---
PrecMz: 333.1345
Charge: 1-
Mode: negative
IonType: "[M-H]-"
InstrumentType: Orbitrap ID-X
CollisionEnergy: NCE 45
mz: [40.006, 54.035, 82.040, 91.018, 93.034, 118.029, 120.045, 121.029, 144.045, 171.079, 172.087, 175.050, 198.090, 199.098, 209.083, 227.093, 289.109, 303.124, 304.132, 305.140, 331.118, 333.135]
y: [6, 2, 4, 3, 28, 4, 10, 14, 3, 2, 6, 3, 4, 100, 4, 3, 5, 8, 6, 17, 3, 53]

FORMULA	C19H18N4O2
SMILES	Cc1ccc(-c2nnc(C)c(NCc3ccc4c(c3)OCO4)n2)cc1
NAME	N-[(2H-1,3-BENZODIOXOL-5-YL)METHYL]-6-METHYL-3-(4-METHYLPHENYL)-1,2,4-TRIAZIN-5-AMINE
